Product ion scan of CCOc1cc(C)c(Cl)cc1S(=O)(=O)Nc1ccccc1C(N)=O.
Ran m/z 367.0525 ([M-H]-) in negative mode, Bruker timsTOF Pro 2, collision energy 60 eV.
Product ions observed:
117.0458 ... 34
140.0036 ... 30
141.0113 ... 17
155.9987 ... 30
194.0611 ... 88
214.0419 ... 7
228.0234 ... 7
230.0380 ... 100
273.0442 ... 9
293.9999 ... 10
